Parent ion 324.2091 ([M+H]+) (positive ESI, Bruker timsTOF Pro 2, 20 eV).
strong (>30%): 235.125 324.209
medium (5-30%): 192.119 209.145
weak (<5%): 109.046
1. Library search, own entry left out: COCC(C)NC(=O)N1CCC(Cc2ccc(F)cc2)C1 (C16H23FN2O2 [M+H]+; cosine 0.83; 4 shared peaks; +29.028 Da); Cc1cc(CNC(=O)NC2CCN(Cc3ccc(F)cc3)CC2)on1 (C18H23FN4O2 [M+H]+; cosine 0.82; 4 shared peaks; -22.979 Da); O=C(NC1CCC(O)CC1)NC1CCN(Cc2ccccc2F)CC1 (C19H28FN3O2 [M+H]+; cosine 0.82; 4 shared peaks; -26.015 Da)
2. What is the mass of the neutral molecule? 323.2009
3. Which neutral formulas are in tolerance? C15H31FNO3P (-2.3 ppm), C17H26FN3O2 (+2.8 ppm), C17H29N3OS (-4.1 ppm), C16H34ClNOS (-9.7 ppm); 17 CHNOPSFCl formulas within 10 ppm
4. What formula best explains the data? C17H26FN3O2
5. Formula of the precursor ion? C17H27FN3O2+
6. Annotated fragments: 235.125 C13H16FN2O+, 209.145 C12H18FN2+, 192.119 C12H15FN+
7. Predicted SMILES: CCC(CO)NC(=O)NC1CCN(Cc2ccccc2F)CC1
8. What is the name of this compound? 1-{1-[(2-fluorophenyl)methyl]piperidin-4-yl}-3-[(2S)-1-hydroxybutan-2-yl]urea
